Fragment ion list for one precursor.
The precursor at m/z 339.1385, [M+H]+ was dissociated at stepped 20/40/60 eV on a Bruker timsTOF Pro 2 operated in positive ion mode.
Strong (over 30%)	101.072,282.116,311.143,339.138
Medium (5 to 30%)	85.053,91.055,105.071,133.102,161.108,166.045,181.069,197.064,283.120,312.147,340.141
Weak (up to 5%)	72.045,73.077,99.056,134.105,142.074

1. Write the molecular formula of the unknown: C16H22N2O4S
2. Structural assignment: CC(C)(C)c1ccc(S(=O)(=O)CC(=O)N2CCNC(=O)C2)cc1
